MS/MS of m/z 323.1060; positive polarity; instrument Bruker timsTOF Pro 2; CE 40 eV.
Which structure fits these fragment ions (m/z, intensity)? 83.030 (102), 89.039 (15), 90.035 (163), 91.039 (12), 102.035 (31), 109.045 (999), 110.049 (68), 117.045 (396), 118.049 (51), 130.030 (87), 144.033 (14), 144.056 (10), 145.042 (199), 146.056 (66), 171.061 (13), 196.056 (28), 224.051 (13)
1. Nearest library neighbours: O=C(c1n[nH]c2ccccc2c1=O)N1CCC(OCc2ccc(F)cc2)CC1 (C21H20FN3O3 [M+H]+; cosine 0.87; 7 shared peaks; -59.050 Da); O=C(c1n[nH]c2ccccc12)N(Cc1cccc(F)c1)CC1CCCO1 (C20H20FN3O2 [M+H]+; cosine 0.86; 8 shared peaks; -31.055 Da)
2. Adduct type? [M+H]+
3. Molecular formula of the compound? C16H11FN6O
4. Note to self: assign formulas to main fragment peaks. 130.030 C8H4NO+; 117.045 C7H5N2+; 109.045 C7H6F+
5. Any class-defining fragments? 109.045 = fluorobenzyl
6. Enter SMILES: c1cc(Cc2noc(-c3cccc(-n4cnnn4)c3)n2)ccc1F
7. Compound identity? 1-(3-{3-[(4-fluorophenyl)methyl]-1,2,4-oxadiazol-5-yl}phenyl)-1H-1,2,3,4-tetrazole
